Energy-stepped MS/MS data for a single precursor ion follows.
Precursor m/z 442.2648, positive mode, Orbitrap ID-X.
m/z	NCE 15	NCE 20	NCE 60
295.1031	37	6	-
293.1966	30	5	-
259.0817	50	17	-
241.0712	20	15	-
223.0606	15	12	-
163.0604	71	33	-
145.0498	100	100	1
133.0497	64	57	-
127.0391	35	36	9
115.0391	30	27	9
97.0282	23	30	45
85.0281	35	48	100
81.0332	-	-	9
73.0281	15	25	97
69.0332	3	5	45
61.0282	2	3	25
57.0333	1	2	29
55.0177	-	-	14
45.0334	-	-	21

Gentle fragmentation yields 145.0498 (C6H9O4+) as the main ion, while stronger fragmentation makes 85.0281 (C4H5O2+) the main ion.
Adduct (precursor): [M+NH4]+
For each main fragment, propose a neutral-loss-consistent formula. 295.1031 C11H19O9+; 293.1966 C14H29O6+; 259.0817 C11H15O7+; 241.0712 C11H13O6+; 163.0604 C6H11O5+; 145.0498 C6H9O4+; 133.0497 C5H9O4+; 127.0391 C6H7O3+
Chemical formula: C19H36O10
Compound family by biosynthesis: Fatty acids; Fatty acyl glycosides
What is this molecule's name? (2R,3R,4S,5S,6R)-2-octoxy-6-[[(2S,3R,4S,5R)-3,4,5-trihydroxyoxan-2-yl]oxymethyl]oxane-3,4,5-triol
Structure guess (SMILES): CCCCCCCCOC1OC(COC2OCC(O)C(O)C2O)C(O)C(O)C1O
Organism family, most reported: Crassulaceae
